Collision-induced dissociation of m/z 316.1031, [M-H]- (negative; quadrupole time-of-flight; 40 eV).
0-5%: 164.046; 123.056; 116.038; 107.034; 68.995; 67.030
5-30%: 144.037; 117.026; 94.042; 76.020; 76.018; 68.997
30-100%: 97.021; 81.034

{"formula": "C12H14F3N5O2", "smiles": "Cc1noc(C)c1CNC(=O)Nc1cnn(CC(F)(F)F)c1"}
